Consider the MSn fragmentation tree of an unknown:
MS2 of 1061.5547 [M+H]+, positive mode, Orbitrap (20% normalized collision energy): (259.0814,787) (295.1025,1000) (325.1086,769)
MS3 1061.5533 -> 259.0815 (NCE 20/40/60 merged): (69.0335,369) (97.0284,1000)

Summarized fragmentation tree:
C52H85O22+ -(C41H70O15)-> C11H15O7+
formula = C52H84O22
np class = Terpenoids > Triterpenoids
smiles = CC1(C)CCC2(C(=O)O)C(O)CC3(C)C(=CCC4C5(C)CCC(OC6OC(COC7OCC(O)C(O)C7OC7OCC(O)C(O)C7O)C(O)C(O)C6OC6OC(CO)C(O)C(O)C6O)C(C)(C)C5CCC43C)C2C1
